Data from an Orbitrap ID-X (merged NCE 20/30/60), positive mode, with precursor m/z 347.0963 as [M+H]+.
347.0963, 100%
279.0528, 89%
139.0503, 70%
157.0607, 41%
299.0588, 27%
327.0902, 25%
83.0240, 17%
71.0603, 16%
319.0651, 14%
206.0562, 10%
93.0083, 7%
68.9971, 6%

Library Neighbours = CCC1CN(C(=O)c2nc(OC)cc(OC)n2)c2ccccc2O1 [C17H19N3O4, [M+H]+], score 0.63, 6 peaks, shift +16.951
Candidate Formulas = C13H13F3N4O4 (+0.4 ppm), C16H15FN4O2S (-2.7 ppm), C14H14F4N4S (+4.3 ppm); 51 CHNOPSFCl formulas within 5 ppm
Formula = C13H13F3N4O4
Fragments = 299.0588 C11H9F2N4O4+, 279.0528 C11H8FN4O4+, 139.0503 C6H7N2O2+
Smiles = CCOC(=O)c1cnn(-c2nc(OC)cc(OC)n2)c1C(F)(F)F
